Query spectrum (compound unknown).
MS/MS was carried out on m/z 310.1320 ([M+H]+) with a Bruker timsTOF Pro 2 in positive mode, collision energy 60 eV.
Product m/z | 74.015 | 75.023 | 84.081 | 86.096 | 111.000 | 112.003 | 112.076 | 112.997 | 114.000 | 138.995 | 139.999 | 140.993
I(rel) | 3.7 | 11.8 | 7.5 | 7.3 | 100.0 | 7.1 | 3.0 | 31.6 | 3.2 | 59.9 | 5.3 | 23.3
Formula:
C15H20ClN3O2
SMILES:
C=C(C)CN(C)C(=O)NCCNC(=O)c1ccc(Cl)cc1
